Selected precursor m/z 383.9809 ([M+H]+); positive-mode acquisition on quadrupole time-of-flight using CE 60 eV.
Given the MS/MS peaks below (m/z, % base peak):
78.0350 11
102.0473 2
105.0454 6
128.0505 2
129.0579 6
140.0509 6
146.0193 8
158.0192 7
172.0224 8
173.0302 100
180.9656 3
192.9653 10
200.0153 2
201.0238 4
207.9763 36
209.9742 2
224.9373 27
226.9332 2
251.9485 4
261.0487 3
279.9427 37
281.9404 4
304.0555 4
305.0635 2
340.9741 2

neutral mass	382.9728
precursor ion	C17H11BrN3OS+
fragments	304.0555 C17H10N3OS+; 78.0350 C5H4N+
neutral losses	BrH (hydrogen bromide) to 304.0555
formula	C17H10BrN3OS
rdbe	14
groups	benzene ring; pyridine; thiophene; pyrimidine; aryl bromide
smiles	O=c1[nH]c(-c2ccccn2)nc2cc(-c3cccc(Br)c3)sc12
